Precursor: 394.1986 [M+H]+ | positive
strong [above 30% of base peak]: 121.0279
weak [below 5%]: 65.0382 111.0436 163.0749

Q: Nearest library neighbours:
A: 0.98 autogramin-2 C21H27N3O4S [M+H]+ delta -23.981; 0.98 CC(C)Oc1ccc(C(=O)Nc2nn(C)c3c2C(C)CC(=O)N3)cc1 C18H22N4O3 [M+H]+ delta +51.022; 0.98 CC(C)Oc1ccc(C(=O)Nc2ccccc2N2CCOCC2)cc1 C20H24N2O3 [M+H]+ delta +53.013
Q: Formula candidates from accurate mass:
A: C20H23N7O2 (0.0 ppm), C15H23F4N7O (+3.3 ppm), C19H27F4NO3 (-3.5 ppm); 37 CHNOPSFCl formulas within 5 ppm
Q: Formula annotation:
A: C20H23N7O2
Q: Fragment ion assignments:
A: 121.0279 C7H5O2+
Q: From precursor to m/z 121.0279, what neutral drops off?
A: C13H19N7
Q: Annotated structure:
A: CC(C)Oc1ccc(C(=O)N2CCN(c3ccc(-n4cncn4)nn3)CC2)cc1
Q: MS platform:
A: Orbitrap ID-X
Q: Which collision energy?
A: NCE 60%
